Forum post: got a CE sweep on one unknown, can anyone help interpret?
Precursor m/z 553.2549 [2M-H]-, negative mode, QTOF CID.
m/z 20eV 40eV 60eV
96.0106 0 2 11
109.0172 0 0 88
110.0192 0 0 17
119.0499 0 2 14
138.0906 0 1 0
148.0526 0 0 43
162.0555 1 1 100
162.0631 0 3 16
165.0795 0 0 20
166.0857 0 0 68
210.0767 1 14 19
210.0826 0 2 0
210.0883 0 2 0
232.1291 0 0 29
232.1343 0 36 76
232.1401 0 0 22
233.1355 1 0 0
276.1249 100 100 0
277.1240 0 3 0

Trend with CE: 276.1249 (C15H18NO4-) dominant early, 162.0555 (C9H8NO2-) dominant late.
Formula: C15H19NO4
Smiles: CC(C)CC(C(=O)O)N1C(=O)C2C3C=CC(C3)C2C1=O
